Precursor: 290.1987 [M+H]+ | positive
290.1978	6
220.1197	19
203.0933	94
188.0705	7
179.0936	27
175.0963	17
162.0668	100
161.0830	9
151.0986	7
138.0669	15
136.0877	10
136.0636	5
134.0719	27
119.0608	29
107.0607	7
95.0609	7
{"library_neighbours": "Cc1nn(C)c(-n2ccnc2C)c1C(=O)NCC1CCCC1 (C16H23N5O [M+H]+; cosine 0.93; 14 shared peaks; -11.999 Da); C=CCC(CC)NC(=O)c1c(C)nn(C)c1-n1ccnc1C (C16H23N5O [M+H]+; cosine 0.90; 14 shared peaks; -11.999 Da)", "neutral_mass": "289.1903", "formula": "C15H23N5O", "fragments": "220.1197 C10H14N5O+; 203.0933 C10H11N4O+; 138.0669 C6H8N3O+", "rdbe": "7", "smiles": "CCC(CC)NC(=O)c1c(C)nn(C)c1-n1ccnc1C", "instrument": "Bruker timsTOF Pro 2", "collision_energy": "40 eV", "ccs": "172.7"}
